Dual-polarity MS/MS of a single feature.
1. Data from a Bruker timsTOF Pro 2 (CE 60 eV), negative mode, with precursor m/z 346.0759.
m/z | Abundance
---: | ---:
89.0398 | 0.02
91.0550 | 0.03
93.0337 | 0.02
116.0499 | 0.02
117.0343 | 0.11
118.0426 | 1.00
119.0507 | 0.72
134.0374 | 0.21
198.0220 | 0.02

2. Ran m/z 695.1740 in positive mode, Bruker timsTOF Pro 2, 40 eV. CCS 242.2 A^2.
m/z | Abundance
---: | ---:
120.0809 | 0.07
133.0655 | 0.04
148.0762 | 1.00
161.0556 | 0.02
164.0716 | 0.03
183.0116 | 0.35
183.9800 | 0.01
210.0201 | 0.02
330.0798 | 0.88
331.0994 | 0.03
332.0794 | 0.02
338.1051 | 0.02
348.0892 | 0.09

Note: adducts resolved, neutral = 347.0832 from 346.0759 as [M-H]-, 347.0834 from 695.1740 as [2M+H]+.
Formula: C17H17NO5S
Fragments: from the [M-H]- precursor, 134.0374 C8H6O2-, 119.0507 C8H7O-, 118.0426 C8H6O-, 117.0343 C8H5O-
Smiles: O=C(O)c1cccc(CCNS(=O)(=O)c2ccc3c(c2)CCO3)c1
